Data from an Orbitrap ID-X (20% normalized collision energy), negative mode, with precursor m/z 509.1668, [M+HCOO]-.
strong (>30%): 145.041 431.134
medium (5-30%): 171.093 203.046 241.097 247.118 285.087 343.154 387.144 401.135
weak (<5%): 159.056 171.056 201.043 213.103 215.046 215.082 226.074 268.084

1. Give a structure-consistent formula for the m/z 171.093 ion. C11H11N2-
2. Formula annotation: C24H24N4O6
3. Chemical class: Carboxylic acids and derivatives / Amino acids, peptides, and analogues
4. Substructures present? ester, lactam, alcohol, methoxy, benzene ring, pyrimidine
5. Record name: Tryptoquivaline R
6. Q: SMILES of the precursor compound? COC(=O)C(CC1(O)c2ccccc2N2C(=O)C(C)(C)N(O)C21)n1cnc2ccccc2c1=O
